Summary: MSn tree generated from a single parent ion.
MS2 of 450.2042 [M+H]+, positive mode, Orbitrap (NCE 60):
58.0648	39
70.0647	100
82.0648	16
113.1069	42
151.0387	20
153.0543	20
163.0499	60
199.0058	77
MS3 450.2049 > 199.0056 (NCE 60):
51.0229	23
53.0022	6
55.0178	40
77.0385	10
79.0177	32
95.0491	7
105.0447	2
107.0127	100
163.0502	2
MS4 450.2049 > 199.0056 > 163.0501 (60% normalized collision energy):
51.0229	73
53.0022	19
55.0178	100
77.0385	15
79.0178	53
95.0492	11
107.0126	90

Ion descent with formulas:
C22H32N3O5S+ -(C14H25N3O)-> C8H7O4S+
- Which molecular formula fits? C22H31N3O5S
- Translate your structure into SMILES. CN1CCN(CC#CCOC2CCN(S(=O)(=O)c3ccc4c(c3)OCCO4)CC2)CC1
